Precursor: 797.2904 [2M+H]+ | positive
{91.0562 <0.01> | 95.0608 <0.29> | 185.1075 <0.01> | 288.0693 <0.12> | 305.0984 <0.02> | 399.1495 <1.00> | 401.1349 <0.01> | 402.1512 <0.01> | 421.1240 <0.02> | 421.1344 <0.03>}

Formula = C20H22N4O3S
Groups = amide, sulfonamide, benzene ring, imidazole
Smiles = Cc1ccc(S(=O)(=O)NCc2ccccc2)cc1C(=O)NC(C)c1ncc[nH]1
Instrument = Bruker timsTOF Pro 2
Collision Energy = stepped 20/40/60 eV
Ccs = 261.8
